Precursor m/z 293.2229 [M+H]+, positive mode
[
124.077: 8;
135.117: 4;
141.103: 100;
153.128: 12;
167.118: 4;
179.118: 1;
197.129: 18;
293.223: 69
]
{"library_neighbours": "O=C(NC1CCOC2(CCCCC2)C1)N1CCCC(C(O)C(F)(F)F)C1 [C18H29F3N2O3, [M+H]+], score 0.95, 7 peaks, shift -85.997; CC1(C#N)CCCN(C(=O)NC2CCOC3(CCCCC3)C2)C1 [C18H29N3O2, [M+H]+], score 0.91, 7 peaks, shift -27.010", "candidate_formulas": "C17H28N2O2 (+1.9 ppm), C15H33O3P (-3.8 ppm), C16H33ClO2 (-4.4 ppm), C12H29ClN6 (+4.8 ppm), C14H32N2O2S (-9.7 ppm); 8 CHNOPSFCl formulas within 10 ppm", "formula": "C17H28N2O2", "smiles": "C1C2CCC1N(C(=O)NC1CCOC3(CCCCC3)C1)C2", "instrument": "Bruker timsTOF Pro 2", "collision_energy": "20 eV", "ccs": "171.2"}
